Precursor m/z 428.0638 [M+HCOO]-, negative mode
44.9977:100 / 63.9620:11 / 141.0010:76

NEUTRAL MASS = 383.0661
FORMULA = C17H18FNO4S2
FRAGMENTS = 141.0010 C6H5O2S-, 63.9620 O2S-
RDBE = 9
SMILES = O=S(=O)(c1ccccc1)C1CCN(S(=O)(=O)Cc2cccc(F)c2)C1
INSTRUMENT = Orbitrap ID-X
COLLISION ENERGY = NCE 60%
